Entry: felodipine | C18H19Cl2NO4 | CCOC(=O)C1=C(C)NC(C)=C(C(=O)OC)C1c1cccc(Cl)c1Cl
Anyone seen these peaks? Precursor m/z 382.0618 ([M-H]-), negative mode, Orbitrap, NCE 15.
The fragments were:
abundant, above 30% of base peak: 144.961 [C6H3Cl2-]. less abundant, 5-30%: 236.092 [C12H14NO4-] / 382.061 [C18H18Cl2NO4-]. low abundance, below 5%: 188.951 / 300.042 [C16H11ClNO3-] / 336.019 [C16H12Cl2NO3-] / 350.034 [C17H14Cl2NO3-].
